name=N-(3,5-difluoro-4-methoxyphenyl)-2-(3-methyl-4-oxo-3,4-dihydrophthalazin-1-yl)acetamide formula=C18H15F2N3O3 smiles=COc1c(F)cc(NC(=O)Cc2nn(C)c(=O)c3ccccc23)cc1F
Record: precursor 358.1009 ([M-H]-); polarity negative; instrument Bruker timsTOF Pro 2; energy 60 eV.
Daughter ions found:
big peaks (> 30 %)	102.034	122.004 [C6HFNO-]	158.049	170.005 [C7H2F2NO2-]
mid-size peaks (5–30 %)	94.994	131.038	143.018 [C9H2FN-]	144.043	173.072 [C10H9N2O-]
small peaks (≤ 5 %)	143.063
Collision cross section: 195.3
